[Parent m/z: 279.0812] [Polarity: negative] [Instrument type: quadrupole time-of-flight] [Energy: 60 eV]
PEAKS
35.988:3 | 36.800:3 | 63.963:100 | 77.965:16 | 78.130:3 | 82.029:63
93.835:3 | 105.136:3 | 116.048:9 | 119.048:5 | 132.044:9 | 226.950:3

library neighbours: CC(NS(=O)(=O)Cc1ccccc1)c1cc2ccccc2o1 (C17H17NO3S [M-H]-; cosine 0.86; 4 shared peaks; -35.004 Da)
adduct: [M-H]-
candidate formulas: C13H16N2O3S (+1.1 ppm), C11H18F2N2S2 (+1.9 ppm), C12H21ClO3S (-5.4 ppm), C15H14F2O3 (-9.4 ppm); 35 CHNOPSFCl formulas within 10 ppm
formula: C13H16N2O3S
fragments: 82.029 C4H4NO-, 77.965 NO2S-, 63.963 O2S-
rdbe: 7
smiles: Cc1ccc(CNS(=O)(=O)Cc2cc(C)on2)cc1
